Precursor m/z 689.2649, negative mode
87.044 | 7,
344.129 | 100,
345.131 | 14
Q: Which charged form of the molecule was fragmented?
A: [2M-H]-
Q: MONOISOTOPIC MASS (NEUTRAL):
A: 345.1358
Q: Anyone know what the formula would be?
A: C14H23N3O5S
Q: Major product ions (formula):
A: 344.129 C14H22N3O5S-; 87.044 C4H7O2-
Q: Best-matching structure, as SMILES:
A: n1c(S(=O)(=O)N2CCC(O)(C(C)(C)C(=O)O)CC2)cn(C)c1C
Q: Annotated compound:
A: 2-{1-[(1,2-dimethyl-1H-imidazol-4-yl)sulfonyl]-4-hydroxypiperidin-4-yl}-2-methylpropanoic acid
Q: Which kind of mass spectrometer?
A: Bruker timsTOF Pro 2
Q: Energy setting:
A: 40 eV
Q: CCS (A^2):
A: 243.1
